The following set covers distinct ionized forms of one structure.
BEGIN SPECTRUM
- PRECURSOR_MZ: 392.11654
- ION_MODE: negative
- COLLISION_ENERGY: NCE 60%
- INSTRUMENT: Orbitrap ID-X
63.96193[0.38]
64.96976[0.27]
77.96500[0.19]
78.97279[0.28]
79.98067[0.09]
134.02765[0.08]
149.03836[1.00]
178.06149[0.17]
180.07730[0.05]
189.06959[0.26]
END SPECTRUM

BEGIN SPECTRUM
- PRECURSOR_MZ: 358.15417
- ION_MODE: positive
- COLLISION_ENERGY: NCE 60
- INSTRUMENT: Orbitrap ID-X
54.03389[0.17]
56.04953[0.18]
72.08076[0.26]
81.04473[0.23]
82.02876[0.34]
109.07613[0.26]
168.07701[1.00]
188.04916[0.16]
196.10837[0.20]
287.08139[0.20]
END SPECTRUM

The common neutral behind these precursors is 357.1471 from 392.11654 as [M+Cl]-; 357.1469 from 358.15417 as [M+H]+.
Formula: C14H23N5O4S
Fragments: from the [M+H]+ precursor, 287.08139 C10H15N4O4S+, 196.10837 C9H14N3O2+, 168.07701 C7H10N3O2+, 81.04473 C4H5N2+, 72.08076 C4H10N+
Smiles: Cn1c(N2CCC(NS(=O)(=O)N3CCCC3)C2)cc(=O)n(C)c1=O
